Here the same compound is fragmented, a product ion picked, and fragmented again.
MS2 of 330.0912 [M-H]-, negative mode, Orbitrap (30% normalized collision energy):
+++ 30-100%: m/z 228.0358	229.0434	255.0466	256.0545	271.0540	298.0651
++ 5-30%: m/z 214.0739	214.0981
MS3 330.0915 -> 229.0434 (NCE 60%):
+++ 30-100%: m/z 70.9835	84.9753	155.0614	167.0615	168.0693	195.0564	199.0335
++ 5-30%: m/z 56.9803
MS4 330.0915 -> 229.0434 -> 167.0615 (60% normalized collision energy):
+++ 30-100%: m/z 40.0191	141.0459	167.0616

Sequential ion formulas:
C16H16N3O3S- -(C4H7NO2)-> C12H9N2OS- -(CH2OS)-> C11H7N2-
1. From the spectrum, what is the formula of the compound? C16H17N3O3S
2. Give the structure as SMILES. COc1cccc2c1N(C(=O)c1csc(NC(C)=O)n1)CCC2
